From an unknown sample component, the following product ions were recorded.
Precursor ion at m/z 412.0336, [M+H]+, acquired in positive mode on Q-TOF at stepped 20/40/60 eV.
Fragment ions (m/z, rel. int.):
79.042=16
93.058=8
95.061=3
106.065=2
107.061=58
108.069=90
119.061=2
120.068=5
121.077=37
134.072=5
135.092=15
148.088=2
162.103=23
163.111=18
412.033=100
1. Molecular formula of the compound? C16H18BrN3O3S
2. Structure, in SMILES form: c1c(S(=O)(=O)N2CCN(c3ccncc3)CC2)ccc(OC)c1Br
